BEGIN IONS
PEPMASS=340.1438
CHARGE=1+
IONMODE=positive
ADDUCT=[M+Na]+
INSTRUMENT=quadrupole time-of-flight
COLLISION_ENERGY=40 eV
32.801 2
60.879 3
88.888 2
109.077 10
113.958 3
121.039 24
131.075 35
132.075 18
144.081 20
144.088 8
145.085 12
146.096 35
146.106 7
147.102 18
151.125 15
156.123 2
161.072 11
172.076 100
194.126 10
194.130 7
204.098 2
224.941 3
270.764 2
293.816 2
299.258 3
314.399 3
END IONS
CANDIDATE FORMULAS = C12H23F4N3S (-1.0 ppm), C11H26Cl2FN5 (-1.1 ppm), C8H22F2N7O2P (+1.6 ppm), C17H20FN3O2 (+2.0 ppm); 29 CHNOPSFCl formulas within 10 ppm
FORMULA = C17H20FN3O2
SMILES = O=C(NCCc1coc(-c2ccc(F)cc2)n1)NC1CCCC1
